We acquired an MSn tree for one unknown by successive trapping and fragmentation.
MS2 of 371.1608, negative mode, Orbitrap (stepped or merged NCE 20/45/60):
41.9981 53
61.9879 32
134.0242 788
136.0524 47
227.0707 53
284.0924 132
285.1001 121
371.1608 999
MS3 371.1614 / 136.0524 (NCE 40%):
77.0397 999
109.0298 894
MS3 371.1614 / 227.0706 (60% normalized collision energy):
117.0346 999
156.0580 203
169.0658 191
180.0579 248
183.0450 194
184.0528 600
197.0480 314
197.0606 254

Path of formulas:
C20H23N2O5-, minus C12H15N2O3 gives C8H8O2-
Which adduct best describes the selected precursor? [M-H]-. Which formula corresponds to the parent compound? C20H24N2O5. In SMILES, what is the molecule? COc1cc(C(=O)Nc2cccc(OCC(=O)N(C)C)c2)cc(OC)c1C.
